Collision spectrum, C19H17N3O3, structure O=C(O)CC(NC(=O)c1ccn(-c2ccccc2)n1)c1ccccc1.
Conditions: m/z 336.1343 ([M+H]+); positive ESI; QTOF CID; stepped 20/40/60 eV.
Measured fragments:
| mass/charge | relative abundance |
| :-: | :-: |
| 77.039 | 6 |
| 79.054 | 15 |
| 103.054 | 3 |
| 107.050 | 23 |
| 116.050 | 11 |
| 131.050 | 5 |
| 142.053 | 5 |
| 171.056 | 100 |
| 188.083 | 29 |
| 276.114 | 6 |
